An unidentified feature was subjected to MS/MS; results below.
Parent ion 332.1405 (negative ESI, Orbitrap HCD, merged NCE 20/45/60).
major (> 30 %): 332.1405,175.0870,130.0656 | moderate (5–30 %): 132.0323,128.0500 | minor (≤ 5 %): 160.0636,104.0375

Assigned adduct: [M-H]-. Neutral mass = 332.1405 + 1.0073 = 333.1478 Da.
23 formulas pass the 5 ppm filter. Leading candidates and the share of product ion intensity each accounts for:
C20H19N3O2 +0.1 ppm, 100%
C10H17F2N9O2 +1.3 ppm, 100%
C17H20FN3O3 -3.3 ppm, 100%
C15H19F4N3O +4.1 ppm, 100%
C13H16FN9O +4.8 ppm, 100%
Tie-break: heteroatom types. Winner C20H19N3O2 (+0.1 ppm, RDBE 13); runner-up C10H17F2N9O2 needs more element kinds.
Observed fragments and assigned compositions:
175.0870 C10H11N2O-, loss of C10H7NO
160.0636 C9H8N2O-, loss of C11H10NO
132.0323 C7H4N2O-, loss of C13H14NO
130.0656 C9H8N-, loss of C11H10N2O2
128.0500 C9H6N-, loss of C11H12N2O2
Fragmentation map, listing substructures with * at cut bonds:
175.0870 *Nc1ccc2oc(C(C)C)nc2c1
132.0323 *Nc1ccc2oc(*)nc2c1
130.0656 *Cc1c[nH]c2ccccc12
128.0500 *Cc1c[nH]c2ccccc12
Spectrum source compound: CC(C)c1nc2cc(NC(=O)Cc3c[nH]c4ccccc34)ccc2o1, C20H19N3O2.
